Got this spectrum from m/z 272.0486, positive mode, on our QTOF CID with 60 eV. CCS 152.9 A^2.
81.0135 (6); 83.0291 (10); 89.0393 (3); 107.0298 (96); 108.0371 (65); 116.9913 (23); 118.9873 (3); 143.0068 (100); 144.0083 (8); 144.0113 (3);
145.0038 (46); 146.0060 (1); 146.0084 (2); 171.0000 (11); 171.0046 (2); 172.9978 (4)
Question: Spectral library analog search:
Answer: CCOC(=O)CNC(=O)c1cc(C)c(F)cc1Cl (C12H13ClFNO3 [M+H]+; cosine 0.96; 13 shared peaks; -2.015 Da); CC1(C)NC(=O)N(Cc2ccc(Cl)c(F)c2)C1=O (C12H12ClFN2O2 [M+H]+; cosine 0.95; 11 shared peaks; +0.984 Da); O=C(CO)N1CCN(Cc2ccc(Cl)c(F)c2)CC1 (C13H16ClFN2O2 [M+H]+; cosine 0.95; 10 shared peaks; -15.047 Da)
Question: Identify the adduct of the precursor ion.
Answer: [M+H]+
Question: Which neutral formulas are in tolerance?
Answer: C12H11ClFNO3 (+0.6 ppm), C8H12F2NO5P (-2.9 ppm), C10H11Cl2N5 (+8.0 ppm), C11H8F3N3S (+8.2 ppm), C9H5N9S (+9.1 ppm); 32 CHNOPSFCl formulas within 10 ppm
Question: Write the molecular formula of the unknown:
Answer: C12H11ClFNO3
Question: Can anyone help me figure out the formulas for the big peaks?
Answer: 143.0068 C7H5ClF+, 108.0371 C7H5F+, 107.0298 C7H4F+
Question: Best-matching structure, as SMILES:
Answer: Cc1cc(C(=O)NC2(C(=O)O)CC2)c(Cl)cc1F
